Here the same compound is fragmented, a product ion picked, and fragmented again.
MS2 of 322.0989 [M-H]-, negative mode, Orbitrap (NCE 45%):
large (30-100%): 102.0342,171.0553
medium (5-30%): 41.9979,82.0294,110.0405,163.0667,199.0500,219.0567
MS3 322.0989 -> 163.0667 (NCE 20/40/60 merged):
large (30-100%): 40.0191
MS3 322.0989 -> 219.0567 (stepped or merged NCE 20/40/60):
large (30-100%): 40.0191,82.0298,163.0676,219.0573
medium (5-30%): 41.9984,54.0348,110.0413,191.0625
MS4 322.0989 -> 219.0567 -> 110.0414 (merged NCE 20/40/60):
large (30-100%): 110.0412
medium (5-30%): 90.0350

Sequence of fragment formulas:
C18H13FN3O2- -(C9H5NO2)-> C9H8FN2-
formula: C18H14FN3O2
smiles: N#Cc1ccc(C(=O)NC2CCN(c3ccc(F)cc3)C2=O)cc1
